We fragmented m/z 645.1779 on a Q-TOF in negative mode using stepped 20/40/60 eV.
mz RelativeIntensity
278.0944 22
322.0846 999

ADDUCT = [2M-H]-
NEUTRAL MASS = 323.0924
FORMULA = C16H18ClNO4
NAME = 4-[1-(4-chlorophenyl)cyclobutanecarbonyl]morpholine-2-carboxylic acid
SMILES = O=C(O)C1CN(C(=O)C2(c3ccc(Cl)cc3)CCC2)CCO1
